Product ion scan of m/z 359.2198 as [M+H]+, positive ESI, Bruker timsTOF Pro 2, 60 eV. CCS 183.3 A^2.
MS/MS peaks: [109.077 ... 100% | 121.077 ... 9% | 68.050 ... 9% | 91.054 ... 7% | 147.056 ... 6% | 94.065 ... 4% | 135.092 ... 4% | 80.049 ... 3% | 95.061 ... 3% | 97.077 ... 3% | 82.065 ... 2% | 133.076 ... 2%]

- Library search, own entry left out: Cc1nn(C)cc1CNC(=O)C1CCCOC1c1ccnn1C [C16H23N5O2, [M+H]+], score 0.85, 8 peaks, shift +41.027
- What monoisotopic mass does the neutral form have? 358.2117
- Molecular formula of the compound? C18H26N6O2
- Enter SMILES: CCN1C(=O)CCC(C(=O)NCc2cn(C)nc2C)C1c1ccnn1C
